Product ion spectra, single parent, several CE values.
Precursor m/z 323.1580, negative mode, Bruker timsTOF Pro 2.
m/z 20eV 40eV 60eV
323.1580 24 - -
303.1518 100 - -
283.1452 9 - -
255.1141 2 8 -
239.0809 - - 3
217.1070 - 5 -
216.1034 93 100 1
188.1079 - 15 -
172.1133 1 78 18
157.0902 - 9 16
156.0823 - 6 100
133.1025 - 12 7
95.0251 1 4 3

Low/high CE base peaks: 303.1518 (C17H20FN2O2-) / 156.0823 (C11H10N-).
Q: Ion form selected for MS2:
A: [M-H]-
Q: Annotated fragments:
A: 303.1518 C17H20FN2O2-; 216.1034 C13H14NO2-; 188.1079 C12H14NO-; 172.1133 C12H14N-; 157.0902 C11H11N-; 156.0823 C11H10N-; 133.1025 C10H13-
Q: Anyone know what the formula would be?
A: C17H22F2N2O2
Q: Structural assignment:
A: C(=O)(NCC(=O)N1CCC1C(F)F)c1ccc(C(C)(C)C)cc1
